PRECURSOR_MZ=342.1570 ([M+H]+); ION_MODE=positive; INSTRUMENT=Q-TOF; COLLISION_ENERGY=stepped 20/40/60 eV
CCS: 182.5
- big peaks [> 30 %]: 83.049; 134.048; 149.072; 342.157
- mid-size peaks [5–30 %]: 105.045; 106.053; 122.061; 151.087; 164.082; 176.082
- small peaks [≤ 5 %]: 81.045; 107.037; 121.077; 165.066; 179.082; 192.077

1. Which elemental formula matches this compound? C17H19N5O3
2. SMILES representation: O(C)c1cc(-c2noc(C3OCCC3Cn3cccn3)n2)cnc1C
